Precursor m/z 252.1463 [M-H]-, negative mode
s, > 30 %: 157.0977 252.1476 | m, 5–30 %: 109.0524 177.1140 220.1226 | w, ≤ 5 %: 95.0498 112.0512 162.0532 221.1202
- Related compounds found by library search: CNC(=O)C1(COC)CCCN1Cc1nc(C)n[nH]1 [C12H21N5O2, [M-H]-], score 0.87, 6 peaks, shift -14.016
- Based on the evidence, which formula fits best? C11H19N5O2
- Which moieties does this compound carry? amide; methoxy; tertiary amine; pyrrolidine
- Any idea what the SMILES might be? COCC1(C(N)=O)CCCN1Cc1nc(C)n[nH]1
- MS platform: Bruker timsTOF Pro 2
- Collision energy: 20 eV
- Collision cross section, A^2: 158.2
